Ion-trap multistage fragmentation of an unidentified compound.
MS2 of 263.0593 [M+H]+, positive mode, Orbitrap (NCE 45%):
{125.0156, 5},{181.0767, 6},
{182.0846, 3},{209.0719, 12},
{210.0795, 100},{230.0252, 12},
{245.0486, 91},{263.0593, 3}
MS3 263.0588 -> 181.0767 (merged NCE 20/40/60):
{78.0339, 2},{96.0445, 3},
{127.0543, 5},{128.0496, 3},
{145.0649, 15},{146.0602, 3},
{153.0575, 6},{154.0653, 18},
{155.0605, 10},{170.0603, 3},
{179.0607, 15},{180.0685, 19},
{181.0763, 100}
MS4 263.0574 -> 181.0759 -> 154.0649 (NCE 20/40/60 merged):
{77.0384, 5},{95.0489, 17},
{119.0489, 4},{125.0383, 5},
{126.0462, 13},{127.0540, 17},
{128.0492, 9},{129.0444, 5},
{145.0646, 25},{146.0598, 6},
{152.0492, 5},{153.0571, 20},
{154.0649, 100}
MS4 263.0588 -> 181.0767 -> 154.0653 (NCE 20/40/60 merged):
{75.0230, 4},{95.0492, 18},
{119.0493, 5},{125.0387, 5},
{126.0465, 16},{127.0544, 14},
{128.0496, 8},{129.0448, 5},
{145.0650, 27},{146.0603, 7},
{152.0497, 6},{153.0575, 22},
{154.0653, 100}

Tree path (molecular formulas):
C13H12ClN2O2+ -(CH3ClO2)-> C12H9N2+ -(CHN)-> C11H8N+
C13H12ClN2O2+ -(CH3ClO2)-> C12H9N2+ -(CHN)-> C11H8N+
- Best-fit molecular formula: C13H11ClN2O2
- How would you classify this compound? Organoheterocyclic compounds > Pyridines and derivatives > Pyridinecarboxylic acids and derivatives
- Best-matching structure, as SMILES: Cc1c(Cl)cccc1Nc1ncccc1C(=O)O
- Proper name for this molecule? Clonixin
